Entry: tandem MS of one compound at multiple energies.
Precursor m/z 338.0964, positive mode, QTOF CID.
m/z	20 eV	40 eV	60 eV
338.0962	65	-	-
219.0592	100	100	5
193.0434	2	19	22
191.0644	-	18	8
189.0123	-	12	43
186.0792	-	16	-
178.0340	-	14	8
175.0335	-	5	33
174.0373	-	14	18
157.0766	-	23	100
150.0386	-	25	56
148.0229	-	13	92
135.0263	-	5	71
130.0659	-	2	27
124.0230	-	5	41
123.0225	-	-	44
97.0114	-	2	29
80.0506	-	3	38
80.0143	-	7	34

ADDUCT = [M+H]+
FORMULA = C18H15N3O2S
SMILES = Cc1ccc(-c2ccc(=O)n(CCOc3ccc(C#N)cc3)n2)s1
